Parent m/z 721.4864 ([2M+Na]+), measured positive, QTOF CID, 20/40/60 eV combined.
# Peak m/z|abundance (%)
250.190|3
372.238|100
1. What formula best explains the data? C18H31N5O2
2. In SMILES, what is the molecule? C1CN(C(C)C)CC(CN2CCN(C(=O)Cc3cc(C)[nH]n3)CC2)O1
